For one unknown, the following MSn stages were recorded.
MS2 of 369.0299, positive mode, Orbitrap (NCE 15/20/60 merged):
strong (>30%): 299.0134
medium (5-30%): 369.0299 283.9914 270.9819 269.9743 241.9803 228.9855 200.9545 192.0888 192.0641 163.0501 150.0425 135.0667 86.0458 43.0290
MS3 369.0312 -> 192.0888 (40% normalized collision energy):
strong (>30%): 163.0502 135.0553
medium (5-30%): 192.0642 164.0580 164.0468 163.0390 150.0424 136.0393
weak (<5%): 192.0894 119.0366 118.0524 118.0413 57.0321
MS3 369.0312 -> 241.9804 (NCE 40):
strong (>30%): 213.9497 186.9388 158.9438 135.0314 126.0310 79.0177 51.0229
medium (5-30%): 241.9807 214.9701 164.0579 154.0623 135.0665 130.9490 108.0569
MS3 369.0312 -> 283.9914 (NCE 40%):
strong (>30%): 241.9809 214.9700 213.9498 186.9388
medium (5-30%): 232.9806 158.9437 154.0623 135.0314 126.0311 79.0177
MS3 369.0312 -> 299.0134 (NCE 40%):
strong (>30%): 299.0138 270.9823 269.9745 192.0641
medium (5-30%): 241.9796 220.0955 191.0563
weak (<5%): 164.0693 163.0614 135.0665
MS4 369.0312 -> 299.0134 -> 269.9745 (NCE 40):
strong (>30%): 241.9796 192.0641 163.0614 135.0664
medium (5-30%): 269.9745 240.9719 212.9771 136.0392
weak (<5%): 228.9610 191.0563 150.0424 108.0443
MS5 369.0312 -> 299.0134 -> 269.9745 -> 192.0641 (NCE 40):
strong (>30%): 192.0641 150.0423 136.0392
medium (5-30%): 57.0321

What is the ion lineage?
C12H14BrN6O3+ -(C3H5N5O)-> C9H9BrNO2+
C12H14BrN6O3+ -(CH3N5)-> C11H11BrNO3+
1. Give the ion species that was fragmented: [M+H]+
2. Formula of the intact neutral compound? C12H13BrN6O3
3. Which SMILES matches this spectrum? CCOc1cc(C=Nn2nnnc2N)c(Br)cc1OC(C)=O
